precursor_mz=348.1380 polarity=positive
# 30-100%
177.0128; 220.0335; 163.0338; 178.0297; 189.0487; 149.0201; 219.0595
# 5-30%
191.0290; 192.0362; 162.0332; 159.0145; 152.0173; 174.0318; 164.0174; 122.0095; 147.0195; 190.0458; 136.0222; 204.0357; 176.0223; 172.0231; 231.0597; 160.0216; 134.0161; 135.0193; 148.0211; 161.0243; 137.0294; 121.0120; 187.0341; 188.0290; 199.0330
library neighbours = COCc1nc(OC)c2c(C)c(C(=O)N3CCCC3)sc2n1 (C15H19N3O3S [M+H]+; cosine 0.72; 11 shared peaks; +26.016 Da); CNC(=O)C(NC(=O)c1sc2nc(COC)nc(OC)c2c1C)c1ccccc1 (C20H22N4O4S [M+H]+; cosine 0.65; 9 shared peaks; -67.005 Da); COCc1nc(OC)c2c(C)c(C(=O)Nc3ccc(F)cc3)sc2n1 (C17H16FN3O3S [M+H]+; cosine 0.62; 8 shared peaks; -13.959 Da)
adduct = [M+H]+
formula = C17H21N3O3S
smiles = C1CN(C(=O)c2sc3nc(COC)nc(OC)c3c2C)C12CCC2
instrument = Bruker timsTOF Pro 2
collision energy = 60 eV
ccs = 186.7
